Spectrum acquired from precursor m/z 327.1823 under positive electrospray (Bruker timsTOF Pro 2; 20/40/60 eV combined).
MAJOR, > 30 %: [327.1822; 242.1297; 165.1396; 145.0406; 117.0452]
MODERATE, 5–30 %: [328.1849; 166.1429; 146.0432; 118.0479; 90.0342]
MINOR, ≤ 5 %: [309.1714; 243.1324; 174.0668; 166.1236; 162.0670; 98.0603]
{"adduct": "[M+H]+", "candidate_formulas": "C18H22N4O2 (+2.3 ppm), C13H23ClN8 (+4.9 ppm), C13H22F4N4O (+6.3 ppm), C17H26O6 (+6.4 ppm); 33 CHNOPSFCl formulas within 10 ppm", "formula": "C18H22N4O2", "precursor_ion": "C18H23N4O2+", "neutral_losses": "H2O (water) to 309.1714", "smiles": "O=C1CCCN1CC1CCCCN1C(=O)c1cc2cccn2cn1"}
